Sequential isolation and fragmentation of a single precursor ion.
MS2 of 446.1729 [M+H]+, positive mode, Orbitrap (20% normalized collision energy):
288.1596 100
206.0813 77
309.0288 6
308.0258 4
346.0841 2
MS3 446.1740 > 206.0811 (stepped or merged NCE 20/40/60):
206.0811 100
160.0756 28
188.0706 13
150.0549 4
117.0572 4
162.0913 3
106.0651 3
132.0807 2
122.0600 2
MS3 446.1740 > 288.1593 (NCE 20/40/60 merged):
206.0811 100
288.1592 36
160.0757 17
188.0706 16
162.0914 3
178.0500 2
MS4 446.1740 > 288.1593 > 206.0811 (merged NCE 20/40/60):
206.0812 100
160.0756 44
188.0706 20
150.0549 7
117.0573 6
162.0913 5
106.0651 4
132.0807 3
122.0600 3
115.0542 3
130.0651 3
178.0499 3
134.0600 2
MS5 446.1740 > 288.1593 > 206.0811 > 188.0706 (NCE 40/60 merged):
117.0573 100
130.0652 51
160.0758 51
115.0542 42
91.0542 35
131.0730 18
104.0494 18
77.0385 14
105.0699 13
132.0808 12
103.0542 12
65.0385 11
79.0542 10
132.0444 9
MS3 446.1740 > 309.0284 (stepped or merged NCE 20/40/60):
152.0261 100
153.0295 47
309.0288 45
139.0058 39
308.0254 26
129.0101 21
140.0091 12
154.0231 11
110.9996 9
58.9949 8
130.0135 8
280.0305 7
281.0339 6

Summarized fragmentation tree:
C24H29ClNO5+ -(C13H17ClO2)-> C11H12NO3+
C24H29ClNO5+ -(C7H7ClO2)-> C17H22NO3+ -(C6H10)-> C11H12NO3+ -(H2O)-> C11H10NO2+
State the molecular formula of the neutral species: C24H28ClNO5
Best-matching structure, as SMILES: COc1cc(C2C(C(=O)OC3CCCCC3)=C(C)NC3=C2C(=O)CCC3)cc(Cl)c1O
